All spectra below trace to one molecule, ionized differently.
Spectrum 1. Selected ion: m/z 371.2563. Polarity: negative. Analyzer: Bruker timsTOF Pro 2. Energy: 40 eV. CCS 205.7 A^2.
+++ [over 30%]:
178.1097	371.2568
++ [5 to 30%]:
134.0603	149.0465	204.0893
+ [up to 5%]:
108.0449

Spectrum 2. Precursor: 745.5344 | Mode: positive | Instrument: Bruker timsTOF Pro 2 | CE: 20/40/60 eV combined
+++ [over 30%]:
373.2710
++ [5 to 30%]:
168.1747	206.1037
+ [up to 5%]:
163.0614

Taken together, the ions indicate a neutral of 372.2636 from 371.2563 as [M-H]-, 372.2636 from 745.5344 as [2M+H]+.
{"formula": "C20H32N6O", "fragments": "from the [2M+H]+ precursor, 373.2710 C20H33N6O+; 206.1037 C9H12N5O+; 168.1747 C11H22N+", "smiles": "CC(C)C1N(C(=O)Nc2cnc(N3CCNCC3)nc2)CC12CCCCC2"}
